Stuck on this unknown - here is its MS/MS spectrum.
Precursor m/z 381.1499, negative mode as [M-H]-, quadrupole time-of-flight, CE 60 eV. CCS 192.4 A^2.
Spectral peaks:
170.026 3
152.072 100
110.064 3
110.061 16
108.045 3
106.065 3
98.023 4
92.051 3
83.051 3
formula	C18H26N2O5S
groups	ester; amide; sulfonamide; benzene ring; piperidine
smiles	CCOC(=O)C1CCN(C(=O)CCNS(=O)(=O)c2ccc(C)cc2)CC1
name	ethyl 1-[3-(4-methylbenzenesulfonamido)propanoyl]piperidine-4-carboxylate
